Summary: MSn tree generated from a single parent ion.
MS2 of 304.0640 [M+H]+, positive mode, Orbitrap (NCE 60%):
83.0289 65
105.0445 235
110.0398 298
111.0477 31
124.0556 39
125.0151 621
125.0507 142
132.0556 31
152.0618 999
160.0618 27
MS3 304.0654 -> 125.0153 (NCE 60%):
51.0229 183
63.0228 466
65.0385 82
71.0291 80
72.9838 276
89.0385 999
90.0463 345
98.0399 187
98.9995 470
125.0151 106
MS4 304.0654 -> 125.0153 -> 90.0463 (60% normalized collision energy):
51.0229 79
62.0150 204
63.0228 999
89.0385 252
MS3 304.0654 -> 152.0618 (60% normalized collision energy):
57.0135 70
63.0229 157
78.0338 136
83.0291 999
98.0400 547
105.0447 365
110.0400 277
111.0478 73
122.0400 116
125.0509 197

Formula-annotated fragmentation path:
C15H12ClFN3O+ -(C8H6FN3O)-> C7H6Cl+ -(Cl)-> C7H6+
C15H12ClFN3O+ -(C8H5ClO)-> C7H7FN3+
- Write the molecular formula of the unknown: C15H11ClFN3O
- Name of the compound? EDJ-MED-c8e7a002-13
- SMILES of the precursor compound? c12cccc(F)c1c(NC(=O)Cc1cccc(Cl)c1)n[nH]2
